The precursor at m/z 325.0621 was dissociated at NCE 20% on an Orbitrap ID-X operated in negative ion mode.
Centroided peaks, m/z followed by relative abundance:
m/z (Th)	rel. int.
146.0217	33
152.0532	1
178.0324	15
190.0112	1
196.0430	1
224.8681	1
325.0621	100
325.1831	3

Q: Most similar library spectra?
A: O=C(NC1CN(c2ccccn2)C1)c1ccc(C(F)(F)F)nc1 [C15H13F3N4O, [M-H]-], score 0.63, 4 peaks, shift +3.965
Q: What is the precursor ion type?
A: [M-H]-
Q: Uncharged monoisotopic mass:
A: 326.0701
Q: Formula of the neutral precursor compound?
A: C15H13F3N2OS
Q: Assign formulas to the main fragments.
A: 178.0324 C9H8NOS-, 146.0217 C6H3F3N-
Q: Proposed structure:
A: O=C(NCC1(c2ccsc2)CC1)c1ccc(C(F)(F)F)nc1
